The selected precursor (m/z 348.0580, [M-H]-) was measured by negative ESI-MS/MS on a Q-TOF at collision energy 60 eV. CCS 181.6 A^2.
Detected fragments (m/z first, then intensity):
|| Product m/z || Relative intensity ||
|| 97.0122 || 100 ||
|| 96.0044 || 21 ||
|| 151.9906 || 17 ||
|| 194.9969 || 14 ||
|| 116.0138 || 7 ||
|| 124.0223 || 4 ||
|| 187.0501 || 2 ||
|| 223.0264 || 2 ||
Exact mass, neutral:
349.0652
Formula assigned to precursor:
C16H15ClN3O2S-
Which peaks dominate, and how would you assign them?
194.9969 C8H4ClN2O2-; 151.9906 C7H3ClNO-; 124.0223 C6H6NS-; 116.0138 C7H2NO-; 96.0044 C5H4S-
Which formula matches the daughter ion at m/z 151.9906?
C7H3ClNO-
The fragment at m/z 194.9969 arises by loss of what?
C8H11NS
Chemical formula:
C16H16ClN3O2S
double_bond_equivalents:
10
Which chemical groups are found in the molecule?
amide; benzene ring; thiazole; aryl chloride
Structural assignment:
CCNC(=O)c1ccc(Cl)cc1NC(=O)c1scnc1C1CC1
